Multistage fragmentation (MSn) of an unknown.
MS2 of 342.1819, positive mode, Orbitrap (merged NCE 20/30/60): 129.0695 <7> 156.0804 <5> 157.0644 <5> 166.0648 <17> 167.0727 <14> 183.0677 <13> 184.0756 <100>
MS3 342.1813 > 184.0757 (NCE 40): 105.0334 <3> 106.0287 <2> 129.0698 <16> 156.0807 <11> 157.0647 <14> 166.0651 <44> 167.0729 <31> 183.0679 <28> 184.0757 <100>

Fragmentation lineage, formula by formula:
C19H24N3O3+ -(C7H14N2O2)-> C12H10NO+
ADDUCT: [M+H]+
FORMULA: C19H23N3O3
SMILES: COCC(=O)N1CCN(C(=O)c2c[nH]cc2Cc2ccccc2)CC1
